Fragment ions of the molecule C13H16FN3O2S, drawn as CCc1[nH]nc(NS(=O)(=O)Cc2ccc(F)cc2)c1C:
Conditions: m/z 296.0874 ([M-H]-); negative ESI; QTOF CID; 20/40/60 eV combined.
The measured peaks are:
strong (>30%): 123.081 187.043 296.088
medium (5-30%): 63.963 173.008 232.127
weak (<5%): 169.031
CCS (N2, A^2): 164.2
